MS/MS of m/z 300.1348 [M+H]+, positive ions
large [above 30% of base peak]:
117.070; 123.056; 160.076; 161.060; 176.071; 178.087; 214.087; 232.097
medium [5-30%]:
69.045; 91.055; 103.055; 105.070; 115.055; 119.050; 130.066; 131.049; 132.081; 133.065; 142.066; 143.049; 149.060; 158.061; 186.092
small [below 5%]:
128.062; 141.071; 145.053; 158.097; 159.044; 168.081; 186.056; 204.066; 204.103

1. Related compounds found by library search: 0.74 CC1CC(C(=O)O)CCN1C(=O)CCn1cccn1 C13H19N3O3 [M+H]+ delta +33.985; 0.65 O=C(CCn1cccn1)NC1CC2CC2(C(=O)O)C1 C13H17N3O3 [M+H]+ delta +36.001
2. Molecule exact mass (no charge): 299.1270
3. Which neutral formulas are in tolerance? C16H17N3O3 (+1.8 ppm), C12H23ClFNO4 (-8.2 ppm), C9H22FN5OS2 (+8.5 ppm); 32 CHNOPSFCl formulas within 10 ppm
4. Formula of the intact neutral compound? C16H17N3O3
5. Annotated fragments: 232.097 C13H14NO3+; 161.060 C10H9O2+; 117.070 C9H9+
6. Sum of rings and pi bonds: 10
7. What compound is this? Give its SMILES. O=C(O)c1cccc2c1CCN(C(=O)CCn1cccn1)C2
8. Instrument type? Bruker timsTOF Pro 2
9. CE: 40 eV
10. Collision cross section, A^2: 172.1
